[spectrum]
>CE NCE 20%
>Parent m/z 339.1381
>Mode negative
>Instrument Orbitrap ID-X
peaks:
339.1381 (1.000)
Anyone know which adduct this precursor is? [M-H]-
Formula: C16H24N2O4S
